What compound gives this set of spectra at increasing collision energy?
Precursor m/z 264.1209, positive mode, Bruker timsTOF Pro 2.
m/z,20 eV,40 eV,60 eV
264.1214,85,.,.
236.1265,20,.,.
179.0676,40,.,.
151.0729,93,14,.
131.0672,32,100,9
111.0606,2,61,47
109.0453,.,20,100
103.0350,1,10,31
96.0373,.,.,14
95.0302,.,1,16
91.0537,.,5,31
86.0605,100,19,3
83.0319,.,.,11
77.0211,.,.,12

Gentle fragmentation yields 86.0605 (C4H8NO+) as the main ion, while stronger fragmentation makes 109.0453 (C7H6F+) the main ion.
Adduct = [M+H-H2O]+
Formula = C12H18F3NO3
Smiles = CC(CNC(=O)C1CCCCC1C(F)(F)F)C(=O)O
